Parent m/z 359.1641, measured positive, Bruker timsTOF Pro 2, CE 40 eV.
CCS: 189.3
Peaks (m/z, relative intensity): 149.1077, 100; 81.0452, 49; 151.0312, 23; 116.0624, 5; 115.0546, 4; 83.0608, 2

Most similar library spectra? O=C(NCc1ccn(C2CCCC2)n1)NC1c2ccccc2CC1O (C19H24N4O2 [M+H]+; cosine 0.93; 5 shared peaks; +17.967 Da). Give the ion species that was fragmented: [M+H]+. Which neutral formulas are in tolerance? C16H24ClFN4O2 (-1.0 ppm), C19H23ClN4O (+2.2 ppm), C12H20ClFN10 (+6.5 ppm), C12H19F5N6O (+7.7 ppm); 75 CHNOPSFCl formulas within 10 ppm. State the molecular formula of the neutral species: C19H23ClN4O. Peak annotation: 151.0312 C9H8Cl+, 149.1077 C9H13N2+, 116.0624 C9H8+, 115.0546 C9H7+, 81.0452 C4H5N2+. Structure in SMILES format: O=C(NCc1ccn(C2CCCC2)n1)NC1CCc2c(Cl)cccc21. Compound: 3-(4-chloro-2,3-dihydro-1H-inden-1-yl)-1-[(1-cyclopentyl-1H-pyrazol-3-yl)methyl]urea.
